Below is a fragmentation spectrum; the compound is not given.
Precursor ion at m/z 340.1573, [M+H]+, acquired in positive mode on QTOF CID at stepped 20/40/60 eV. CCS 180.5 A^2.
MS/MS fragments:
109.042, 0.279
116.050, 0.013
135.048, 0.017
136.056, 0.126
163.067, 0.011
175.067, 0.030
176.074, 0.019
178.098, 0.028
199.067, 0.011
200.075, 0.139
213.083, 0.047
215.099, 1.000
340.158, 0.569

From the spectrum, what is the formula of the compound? C18H18FN5O
Which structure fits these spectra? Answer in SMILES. Cn1cnc(C(=O)N2CCCC2c2nc(-c3ccccc3F)c[nH]2)c1
